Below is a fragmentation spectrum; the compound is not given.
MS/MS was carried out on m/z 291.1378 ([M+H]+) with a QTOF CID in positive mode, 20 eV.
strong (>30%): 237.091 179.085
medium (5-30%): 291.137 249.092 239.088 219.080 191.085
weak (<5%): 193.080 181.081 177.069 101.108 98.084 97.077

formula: C12H22N2O4S
smiles: C(OCC1CC1)C(=O)N1CCN(S(C)(=O)=O)C(C)C1
